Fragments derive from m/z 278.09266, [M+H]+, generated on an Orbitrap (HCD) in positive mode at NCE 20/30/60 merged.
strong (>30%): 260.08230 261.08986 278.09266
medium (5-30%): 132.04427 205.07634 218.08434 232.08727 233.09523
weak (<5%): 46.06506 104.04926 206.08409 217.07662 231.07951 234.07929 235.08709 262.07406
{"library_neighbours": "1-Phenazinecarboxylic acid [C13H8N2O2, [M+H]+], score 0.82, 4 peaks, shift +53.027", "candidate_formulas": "C8H13ClFN7O (-0.1 ppm), C16H11N3O2 (+0.9 ppm), C9H11N9S (-1.5 ppm), C10H17Cl2N5 (-2.6 ppm), C8H15N5O4S (+3.3 ppm); 15 CHNOPSFCl formulas within 5 ppm", "formula": "C16H11N3O2", "precursor_ion": "C16H12N3O2+", "fragments": "261.08986 C16H11N3O+, 260.08230 C16H10N3O+, 132.04427 C8H6NO+", "rdbe": "13", "class": "Organoheterocyclic compounds > Indoles and derivatives > Hydroxyindoles", "smiles": "O=Nc1c(-c2c(O)[nH]c3ccccc23)[nH]c2ccccc12", "name": "INDIRUBIN-3'-MONOXIME"}
